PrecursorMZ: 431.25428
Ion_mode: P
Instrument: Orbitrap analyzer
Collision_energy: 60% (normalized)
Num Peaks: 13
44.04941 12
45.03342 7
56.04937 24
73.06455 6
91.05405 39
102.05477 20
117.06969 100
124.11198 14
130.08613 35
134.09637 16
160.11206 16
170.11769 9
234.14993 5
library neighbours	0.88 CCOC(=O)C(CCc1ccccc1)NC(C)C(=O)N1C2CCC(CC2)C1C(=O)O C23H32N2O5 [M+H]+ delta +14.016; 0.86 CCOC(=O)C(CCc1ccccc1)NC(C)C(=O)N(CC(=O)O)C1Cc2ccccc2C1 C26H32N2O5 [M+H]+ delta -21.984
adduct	[M+H]+
formula	C24H34N2O5
fragments	160.11206 C11H14N+; 134.09637 C9H12N+; 130.08613 C6H12NO2+; 124.11198 C8H14N+; 117.06969 C9H9+; 102.05477 C4H8NO2+; 91.05405 C7H7+; 56.04937 C3H6N+
diagnostic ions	91.05405 = benzyl/tropylium
class	Carboxylic acids and derivatives / Amino acids, peptides, and analogues
groups	carboxylic acid, ester, amide, secondary amine, benzene ring, pyrrolidine
name	trandolapril
smiles	O=C(O)C1CC2CCCCC2N1C(=O)C(C)NC(CCc1ccccc1)C(=O)OCC
